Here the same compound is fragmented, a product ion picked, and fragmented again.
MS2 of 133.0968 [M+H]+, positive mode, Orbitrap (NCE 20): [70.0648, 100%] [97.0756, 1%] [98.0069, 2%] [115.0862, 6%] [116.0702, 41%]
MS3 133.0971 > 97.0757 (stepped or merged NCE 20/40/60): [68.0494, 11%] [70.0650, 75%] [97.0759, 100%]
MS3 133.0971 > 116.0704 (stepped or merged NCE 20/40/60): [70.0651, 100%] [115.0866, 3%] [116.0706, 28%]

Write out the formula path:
C5H13N2O2+ -(H4O2)-> C5H9N2+
C5H13N2O2+ -(H3N)-> C5H10NO2+
Provide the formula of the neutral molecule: C5H12N2O2
Structure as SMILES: O=C(O)C(N)CCCN
Assigned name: L-ornithine
Isolated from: Caenorhabditis elegans, Homo sapiens, among others
